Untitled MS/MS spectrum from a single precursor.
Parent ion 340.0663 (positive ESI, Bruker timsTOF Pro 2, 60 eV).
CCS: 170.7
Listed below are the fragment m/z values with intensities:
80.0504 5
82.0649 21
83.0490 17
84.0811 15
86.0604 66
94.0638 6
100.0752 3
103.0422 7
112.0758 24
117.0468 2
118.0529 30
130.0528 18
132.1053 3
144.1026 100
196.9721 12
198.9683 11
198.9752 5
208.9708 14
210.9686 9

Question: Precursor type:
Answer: [M+H]+
Question: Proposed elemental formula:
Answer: C14H18BrN3O2
Question: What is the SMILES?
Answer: COC1CC(CO)N(Cc2nc3cc(Br)ccc3[nH]2)C1
